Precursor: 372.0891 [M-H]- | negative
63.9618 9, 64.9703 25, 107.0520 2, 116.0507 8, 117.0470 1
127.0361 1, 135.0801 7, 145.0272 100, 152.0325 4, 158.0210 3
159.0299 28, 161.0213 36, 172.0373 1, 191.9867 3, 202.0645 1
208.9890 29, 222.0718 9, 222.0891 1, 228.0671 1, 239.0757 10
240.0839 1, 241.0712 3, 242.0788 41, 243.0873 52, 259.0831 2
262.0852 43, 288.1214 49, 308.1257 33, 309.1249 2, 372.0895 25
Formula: C17H18F3NO3S
Smiles: CCOCc1ccc(CNS(=O)(=O)c2ccc(C(F)(F)F)cc2)cc1
Instrument: Bruker timsTOF Pro 2
Collision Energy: 40 eV
Ccs: 187.0
